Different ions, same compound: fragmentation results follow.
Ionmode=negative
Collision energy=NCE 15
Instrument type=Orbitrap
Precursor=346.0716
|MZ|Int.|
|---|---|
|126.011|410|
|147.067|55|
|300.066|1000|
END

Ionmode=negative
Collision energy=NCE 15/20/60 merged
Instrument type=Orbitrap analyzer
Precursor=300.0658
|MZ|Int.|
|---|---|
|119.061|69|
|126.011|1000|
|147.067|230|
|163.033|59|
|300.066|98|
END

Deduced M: 301.0734 from 346.0716 as [M+HCOO]-, 301.0731 from 300.0658 as [M-H]-.
{"formula": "C14H12ClN5O", "fragments": "from the [M-H]- precursor, 147.067 C7H7N4-, 126.011 C6H5ClN-, 119.061 C7H7N2-", "name": "N-(4-chlorophenyl)-N'-(1-methyl-1H-1,2,3-benzotriazol-5-yl)urea", "smiles": "Cn1nnc2cc(NC(=O)Nc3ccc(Cl)cc3)ccc21"}
